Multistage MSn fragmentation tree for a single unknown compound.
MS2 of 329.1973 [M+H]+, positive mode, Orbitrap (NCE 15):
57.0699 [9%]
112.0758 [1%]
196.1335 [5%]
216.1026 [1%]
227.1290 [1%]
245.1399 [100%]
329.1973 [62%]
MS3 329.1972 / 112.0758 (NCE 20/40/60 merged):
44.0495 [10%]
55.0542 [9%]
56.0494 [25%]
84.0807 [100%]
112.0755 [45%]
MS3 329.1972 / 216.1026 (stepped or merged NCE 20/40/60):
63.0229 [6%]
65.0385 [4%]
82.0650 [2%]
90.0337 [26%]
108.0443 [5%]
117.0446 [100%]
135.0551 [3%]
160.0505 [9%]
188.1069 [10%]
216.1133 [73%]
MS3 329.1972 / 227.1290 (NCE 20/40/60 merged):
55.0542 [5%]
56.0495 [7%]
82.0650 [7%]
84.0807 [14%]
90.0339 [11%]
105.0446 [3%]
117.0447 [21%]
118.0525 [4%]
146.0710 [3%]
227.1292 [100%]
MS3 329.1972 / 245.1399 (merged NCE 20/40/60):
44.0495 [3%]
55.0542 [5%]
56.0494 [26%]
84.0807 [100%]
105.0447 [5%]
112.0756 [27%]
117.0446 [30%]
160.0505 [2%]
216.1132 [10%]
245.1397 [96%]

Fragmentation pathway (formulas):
C18H25N4O2+, minus C12H15N3O gives C6H10NO+
C18H25N4O2+, minus C5H10O2 gives C13H15N4+
C18H25N4O2+, minus C5H8O gives C13H17N4O+
- Formula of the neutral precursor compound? C18H24N4O2
- Which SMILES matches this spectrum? CCC(C)C(=O)N1CCCC(C(=O)NCc2ccnc(C#N)c2)C1
